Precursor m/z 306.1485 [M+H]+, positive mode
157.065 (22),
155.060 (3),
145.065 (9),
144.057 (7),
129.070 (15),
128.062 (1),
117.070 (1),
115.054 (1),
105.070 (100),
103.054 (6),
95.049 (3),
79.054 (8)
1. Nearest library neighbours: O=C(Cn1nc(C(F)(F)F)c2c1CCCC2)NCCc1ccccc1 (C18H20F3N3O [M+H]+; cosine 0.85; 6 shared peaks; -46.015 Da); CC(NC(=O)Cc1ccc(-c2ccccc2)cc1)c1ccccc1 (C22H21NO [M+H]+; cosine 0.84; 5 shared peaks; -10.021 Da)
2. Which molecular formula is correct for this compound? C20H19NO2
3. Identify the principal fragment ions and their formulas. 157.065 C11H9O+, 129.070 C10H9+, 105.070 C8H9+
4. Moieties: amide; benzene ring
5. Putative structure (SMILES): CC(NC(=O)COc1cccc2ccccc12)c1ccccc1
6. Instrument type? Orbitrap ID-X
7. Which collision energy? NCE 60%
